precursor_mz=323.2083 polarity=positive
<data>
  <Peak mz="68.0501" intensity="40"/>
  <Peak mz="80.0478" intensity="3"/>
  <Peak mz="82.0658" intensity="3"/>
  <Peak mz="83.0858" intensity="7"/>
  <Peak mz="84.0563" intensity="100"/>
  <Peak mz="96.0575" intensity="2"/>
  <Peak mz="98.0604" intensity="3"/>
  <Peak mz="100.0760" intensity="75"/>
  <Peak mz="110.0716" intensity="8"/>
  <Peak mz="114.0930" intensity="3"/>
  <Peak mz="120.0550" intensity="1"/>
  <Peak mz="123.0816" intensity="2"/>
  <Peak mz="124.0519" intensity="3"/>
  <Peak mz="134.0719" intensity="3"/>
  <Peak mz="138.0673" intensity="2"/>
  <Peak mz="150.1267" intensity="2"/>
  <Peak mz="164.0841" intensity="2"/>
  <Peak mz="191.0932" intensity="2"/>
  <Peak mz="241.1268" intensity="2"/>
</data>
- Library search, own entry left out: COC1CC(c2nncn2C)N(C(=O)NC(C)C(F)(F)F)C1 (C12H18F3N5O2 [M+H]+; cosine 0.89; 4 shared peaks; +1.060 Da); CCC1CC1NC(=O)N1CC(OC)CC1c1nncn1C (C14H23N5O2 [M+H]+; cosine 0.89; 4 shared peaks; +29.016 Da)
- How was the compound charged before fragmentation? [M+H]+
- So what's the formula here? C16H26N4O3
- Identify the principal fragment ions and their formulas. 100.0760 C5H10NO+, 84.0563 C3H6N3+, 68.0501 C4H6N+
- Groups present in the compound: amide, methoxy, pyrrolidine
- Suggested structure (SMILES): COC1CC(c2nncn2C)N(C(=O)COC2CCCCC2)C1
- Instrument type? Bruker timsTOF Pro 2
- Energy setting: 60 eV
- CCS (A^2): 180.3
